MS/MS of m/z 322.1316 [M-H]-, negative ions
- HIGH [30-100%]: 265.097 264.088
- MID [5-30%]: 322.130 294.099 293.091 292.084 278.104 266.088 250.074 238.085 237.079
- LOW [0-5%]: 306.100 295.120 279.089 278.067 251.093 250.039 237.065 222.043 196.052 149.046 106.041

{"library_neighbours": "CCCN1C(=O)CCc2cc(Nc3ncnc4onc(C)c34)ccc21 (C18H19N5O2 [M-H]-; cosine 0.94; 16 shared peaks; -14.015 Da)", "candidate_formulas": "C17H17N5O2 (+2.0 ppm), C14H23F2NO3S (+6.8 ppm), C14H21N5O2S (-8.4 ppm); 35 CHNOPSFCl formulas within 10 ppm", "formula": "C17H17N5O2", "fragments": "306.100 C16H12N5O2-; 294.099 C15H12N5O2-; 293.091 C15H11N5O2-; 292.084 C15H10N5O2-; 278.104 C15H12N5O-; 264.088 C14H10N5O-; 250.074 C13H8N5O-; 237.079 C13H9N4O-", "smiles": "CCN1C(=O)CCc2cc(Nc3ncnc4onc(C)c34)ccc21", "name": "1-ethyl-6-({3-methyl-[1,2]oxazolo[5,4-d]pyrimidin-4-yl}amino)-1,2,3,4-tetrahydroquinolin-2-one", "instrument": "Bruker timsTOF Pro 2", "collision_energy": "40 eV", "ccs": "181.7"}
